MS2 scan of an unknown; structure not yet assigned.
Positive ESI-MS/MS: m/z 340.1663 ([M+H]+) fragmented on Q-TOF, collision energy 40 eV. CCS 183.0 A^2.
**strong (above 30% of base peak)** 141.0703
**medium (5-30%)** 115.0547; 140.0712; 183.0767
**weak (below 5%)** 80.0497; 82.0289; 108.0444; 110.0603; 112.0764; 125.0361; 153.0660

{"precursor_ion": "C19H22N3O3+", "fragments": "183.0767 C8H11N2O3+; 141.0703 C11H9+", "formula": "C19H21N3O3", "smiles": "COCCn1cc(CNCc2cccc3ccccc23)c(=O)[nH]c1=O"}
